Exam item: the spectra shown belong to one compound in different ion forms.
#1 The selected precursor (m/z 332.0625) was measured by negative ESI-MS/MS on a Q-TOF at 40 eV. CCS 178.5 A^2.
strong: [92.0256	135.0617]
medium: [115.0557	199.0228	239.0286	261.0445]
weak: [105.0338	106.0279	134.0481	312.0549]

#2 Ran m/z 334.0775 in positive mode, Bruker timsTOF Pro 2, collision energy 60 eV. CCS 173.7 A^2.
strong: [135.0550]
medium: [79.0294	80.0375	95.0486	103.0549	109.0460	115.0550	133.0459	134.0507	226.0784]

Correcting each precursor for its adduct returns 333.0698 from 332.0625 as [M-H]-, 333.0702 from 334.0775 as [M+H]+.
Formula: C14H12FN5O2S
Fragments: from the [M-H]- precursor, 312.0549 C14H10N5O2S-; 135.0617 C9H8F-; 115.0557 C9H7-
Smiles: O=S(=O)(Nc1nc2ncccn2n1)c1ccc(C2CC2)cc1F
